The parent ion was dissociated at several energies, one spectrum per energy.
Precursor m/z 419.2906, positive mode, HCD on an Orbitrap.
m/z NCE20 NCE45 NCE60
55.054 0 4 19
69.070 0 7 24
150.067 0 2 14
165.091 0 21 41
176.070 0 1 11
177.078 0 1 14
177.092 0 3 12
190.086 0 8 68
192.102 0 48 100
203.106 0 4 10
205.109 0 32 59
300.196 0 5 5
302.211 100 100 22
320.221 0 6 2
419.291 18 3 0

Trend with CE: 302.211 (C19H28NO2+) dominant early, 192.102 (C11H14NO2+) dominant late.
Q: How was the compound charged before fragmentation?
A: [M+H]+
Q: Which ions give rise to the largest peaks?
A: 302.211 C19H28NO2+, 205.109 C12H15NO2+, 203.106 C13H15O2+, 192.102 C11H14NO2+, 190.086 C11H12NO2+, 177.092 C11H13O2+, 177.078 C10H11NO2+, 176.070 C10H10NO2+
Q: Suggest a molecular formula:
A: C24H38N2O4
Q: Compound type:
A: Organic acids and derivatives > Carboxylic acids and derivatives
Q: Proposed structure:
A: COc1cc2c(cc1OC)C1CC(OC(=O)C(N)C(C)C)C(CC(C)C)CN1CC2
Q: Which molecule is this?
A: Valbenazine
